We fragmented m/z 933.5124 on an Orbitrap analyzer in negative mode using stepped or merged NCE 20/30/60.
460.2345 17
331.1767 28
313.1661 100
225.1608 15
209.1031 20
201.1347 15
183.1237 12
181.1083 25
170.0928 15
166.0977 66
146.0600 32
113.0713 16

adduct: [M+Cl]-
formula: C48H70N10O7
precursor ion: C48H70ClN10O7-
smiles: C(=O)(NC(Cc1ccccc1)C(=O)NC(Cc1c[nH]c2ccccc12)C(=O)NC(CCCCN)C(N)=O)C1CCCN1C(=O)C1CCCN1C(=O)C(NC(=O)C(N)CC(C)C)C(C)CC
